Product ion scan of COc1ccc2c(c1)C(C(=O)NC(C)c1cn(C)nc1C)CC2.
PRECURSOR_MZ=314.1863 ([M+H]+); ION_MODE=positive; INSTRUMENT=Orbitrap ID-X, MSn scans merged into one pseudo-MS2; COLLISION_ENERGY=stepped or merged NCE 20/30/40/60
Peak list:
42.0338 53 C2H4N+
67.0414 42 C4H5N+
82.0648 62 C5H8N+
91.0540 20 C7H7+
97.0757 62 C5H9N2+
123.0914 999 C7H11N2+
147.0802 49 C10H11O+
314.1865 145 C18H24N3O2+
